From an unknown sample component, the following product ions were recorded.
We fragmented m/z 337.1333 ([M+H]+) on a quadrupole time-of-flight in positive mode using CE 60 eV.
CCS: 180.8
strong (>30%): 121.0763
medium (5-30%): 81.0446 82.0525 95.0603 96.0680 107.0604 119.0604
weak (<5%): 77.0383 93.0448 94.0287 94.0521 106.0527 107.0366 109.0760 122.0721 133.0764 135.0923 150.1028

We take [M+H]+, so the intact neutral weighs 337.1333 - 1.0073 = 336.1260 Da.
Formula: C15H20N4O3S, +1.2 ppm, RDBE 8 (one of 64 candidates at 10 ppm).
Interpreting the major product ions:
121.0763 C7H9N2+, loss of C8H12N2O3S
96.0680 C5H8N2+, loss of C10H13N2O3S
95.0603 C5H7N2+, loss of C10H14N2O3S
82.0525 C4H6N2+, loss of C11H15N2O3S
81.0446 C4H5N2+, loss of C11H16N2O3S
Explained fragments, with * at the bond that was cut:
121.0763 *C1CCc2nccn2C1
Best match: 6-ethoxy-N-({5H,6H,7H,8H-imidazo[1,2-a]pyridin-6-yl}methyl)pyridine-3-sulfonamide (C15H20N4O3S), SMILES CCOc1ccc(S(=O)(=O)NCC2CCc3nccn3C2)cn1
